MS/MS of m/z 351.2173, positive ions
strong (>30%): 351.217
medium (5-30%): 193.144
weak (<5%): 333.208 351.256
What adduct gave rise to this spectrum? [M+H]+
Possible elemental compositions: C21H34S2 (-0.5 ppm), C21H26N4O (-1.8 ppm), C20H30O5 (+2.0 ppm), C15H31ClN4O3 (+4.4 ppm); 14 CHNOPSFCl formulas within 5 ppm
Candidate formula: C21H26N4O
Parent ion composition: C21H27N4O+
Identify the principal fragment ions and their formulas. 193.144 C10H17N4+
Please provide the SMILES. C(=O)(Cc1ccc2c(c1)CCC2)N1CCC(c2nnc3n2CCC3)CC1
Instrument: Orbitrap ID-X
Collision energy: NCE 20%
